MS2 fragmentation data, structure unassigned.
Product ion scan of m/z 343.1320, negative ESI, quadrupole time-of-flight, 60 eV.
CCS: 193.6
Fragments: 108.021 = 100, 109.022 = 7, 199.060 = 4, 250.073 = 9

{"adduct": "[M-H]-", "formula": "C19H16N6O", "smiles": "O=C(Nc1ccn(Cc2ccncc2)n1)c1cccc(-n2cccn2)c1"}
